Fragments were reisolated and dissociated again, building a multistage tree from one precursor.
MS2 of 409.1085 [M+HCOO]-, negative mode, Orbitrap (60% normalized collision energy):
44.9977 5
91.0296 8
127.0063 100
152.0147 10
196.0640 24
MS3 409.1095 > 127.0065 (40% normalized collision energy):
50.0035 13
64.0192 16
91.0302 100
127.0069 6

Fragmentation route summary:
C18H19ClFN4O4- -(C13H15FN2O4)-> C5H4ClN2-
Predicted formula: C17H18ClFN4O2
SMILES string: COc1ccc(NC(=O)N2CCN(c3ccncc3Cl)CC2)cc1F
